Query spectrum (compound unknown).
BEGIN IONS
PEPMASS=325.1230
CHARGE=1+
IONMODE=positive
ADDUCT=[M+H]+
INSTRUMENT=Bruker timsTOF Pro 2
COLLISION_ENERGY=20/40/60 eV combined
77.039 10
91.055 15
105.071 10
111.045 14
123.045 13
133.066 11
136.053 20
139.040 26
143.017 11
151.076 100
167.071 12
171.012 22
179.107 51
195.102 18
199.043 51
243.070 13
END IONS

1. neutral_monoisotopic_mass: 324.1144
2. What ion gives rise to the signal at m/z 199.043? C9H11O3S+
3. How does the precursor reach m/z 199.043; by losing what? C6H10N2O
4. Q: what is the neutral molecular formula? C15H20N2O4S
5. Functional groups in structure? benzene ring; pyrazole
6. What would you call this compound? 1-(2,5-diethoxy-4-methylbenzenesulfonyl)-3-methyl-1H-pyrazole
7. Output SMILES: CCOc1cc(S(=O)(=O)n2ccc(C)n2)c(OCC)cc1C
